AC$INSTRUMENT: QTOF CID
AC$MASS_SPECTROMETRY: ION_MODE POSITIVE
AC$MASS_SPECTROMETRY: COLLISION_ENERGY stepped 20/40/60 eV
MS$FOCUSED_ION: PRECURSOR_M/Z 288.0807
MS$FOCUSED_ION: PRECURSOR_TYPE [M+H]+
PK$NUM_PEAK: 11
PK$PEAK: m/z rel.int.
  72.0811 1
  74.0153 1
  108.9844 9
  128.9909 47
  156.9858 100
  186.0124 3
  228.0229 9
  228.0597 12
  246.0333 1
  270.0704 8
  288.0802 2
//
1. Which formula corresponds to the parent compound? C13H15ClFNO3
2. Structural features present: carboxylic acid; amide; benzene ring; aryl fluoride; aryl chloride
3. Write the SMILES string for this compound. CC(C)N(CCC(=O)O)C(=O)c1ccc(F)c(Cl)c1
